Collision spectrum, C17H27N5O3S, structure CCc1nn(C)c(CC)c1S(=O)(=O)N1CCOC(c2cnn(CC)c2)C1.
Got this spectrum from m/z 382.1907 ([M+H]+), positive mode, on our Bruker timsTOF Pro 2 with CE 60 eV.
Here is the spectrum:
69.0450 (rel. 18) (C3H5N2+)
70.0653 (rel. 68) (C4H8N+)
80.0494 (rel. 27) (C5H6N+)
81.0449 (rel. 29) (C4H5N2+)
82.0653 (rel. 17)
93.0449 (rel. 20) (C5H5N2+)
95.0610 (rel. 33) (C5H7N2+)
97.0397 (rel. 28) (C4H5N2O+)
97.0768 (rel. 22) (C5H9N2+)
107.0608 (rel. 44) (C6H7N2+)
108.0682 (rel. 16) (C6H8N2+)
109.0763 (rel. 96) (C6H9N2+)
120.0561 (rel. 21) (C6H6N3+)
121.0636 (rel. 16)
121.0765 (rel. 43) (C7H9N2+)
122.0777 (rel. 38)
123.0918 (rel. 59) (C7H11N2+)
125.0715 (rel. 90) (C6H9N2O+)
137.1078 (rel. 66) (C8H13N2+)
150.1031 (rel. 100) (C8H12N3+)
